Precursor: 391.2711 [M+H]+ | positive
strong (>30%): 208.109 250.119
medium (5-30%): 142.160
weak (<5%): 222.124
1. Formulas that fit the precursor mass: C21H34N4O3 (+1.9 ppm), C20H38O7 (+5.3 ppm), C16H32F2N8O (-7.4 ppm); 25 CHNOPSFCl formulas within 10 ppm
2. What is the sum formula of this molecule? C21H34N4O3
3. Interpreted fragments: 250.119 C12H16N3O3+; 208.109 C10H14N3O2+; 142.160 C9H20N+
4. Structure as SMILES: c1(CCC(=O)N2CCCC(C)(CCC)C2)c(C)nc(N2CCOCC2)[nH]c1=O
5. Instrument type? Bruker timsTOF Pro 2
6. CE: 40 eV
7. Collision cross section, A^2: 205.3
